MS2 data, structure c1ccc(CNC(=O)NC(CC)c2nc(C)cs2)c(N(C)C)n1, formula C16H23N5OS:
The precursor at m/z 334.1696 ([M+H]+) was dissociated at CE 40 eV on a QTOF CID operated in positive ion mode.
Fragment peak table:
m/z:92.0496 rel_int:129
m/z:123.0922 rel_int:54
m/z:135.0920 rel_int:999
m/z:140.0530 rel_int:224
m/z:178.0976 rel_int:193
Ion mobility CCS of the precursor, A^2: 177.9
